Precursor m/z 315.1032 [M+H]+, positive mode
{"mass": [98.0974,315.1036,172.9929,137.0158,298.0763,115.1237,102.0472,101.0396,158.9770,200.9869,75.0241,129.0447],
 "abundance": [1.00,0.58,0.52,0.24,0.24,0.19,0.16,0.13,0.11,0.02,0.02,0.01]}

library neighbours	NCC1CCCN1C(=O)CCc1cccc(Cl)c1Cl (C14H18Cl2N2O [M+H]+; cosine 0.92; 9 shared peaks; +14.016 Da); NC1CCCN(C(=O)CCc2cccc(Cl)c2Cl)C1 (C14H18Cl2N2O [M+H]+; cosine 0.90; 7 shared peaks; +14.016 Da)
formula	C15H20Cl2N2O
rdbe	6
name	1-(4-amino-2-methylpiperidin-1-yl)-3-(2,3-dichlorophenyl)propan-1-one
smiles	CC1CC(N)CCN1C(=O)CCc1cccc(Cl)c1Cl
instrument	Bruker timsTOF Pro 2
collision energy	20/40/60 eV combined
ccs	167.4
